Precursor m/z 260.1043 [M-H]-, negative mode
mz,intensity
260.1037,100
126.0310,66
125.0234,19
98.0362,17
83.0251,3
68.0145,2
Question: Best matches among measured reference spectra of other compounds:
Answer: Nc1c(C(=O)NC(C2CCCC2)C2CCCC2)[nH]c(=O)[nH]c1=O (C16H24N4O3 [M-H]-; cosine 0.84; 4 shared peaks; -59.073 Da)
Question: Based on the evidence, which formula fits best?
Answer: C13H15N3O3
Question: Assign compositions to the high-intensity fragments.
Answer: 126.0310 C4H4N3O2-, 98.0362 C3H4N3O-, 83.0251 C3H3N2O-
Question: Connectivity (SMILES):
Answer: O=C(Nc1ccon1)NC(CO)Cc1ccccc1
Question: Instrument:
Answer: Bruker timsTOF Pro 2
Question: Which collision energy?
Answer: stepped 20/40/60 eV
Question: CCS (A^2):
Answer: 172.4
